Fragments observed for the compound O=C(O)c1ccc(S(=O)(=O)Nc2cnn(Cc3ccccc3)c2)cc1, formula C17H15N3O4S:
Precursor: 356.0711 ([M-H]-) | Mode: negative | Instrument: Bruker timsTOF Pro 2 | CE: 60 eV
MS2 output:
mz,intensity
141.0022,999
77.0401,344
81.0341,250
93.0351,202
76.0323,200
63.9634,182
139.9940,176
121.0298,126
137.0248,76
167.0860,42
221.0294,29
158.0727,27
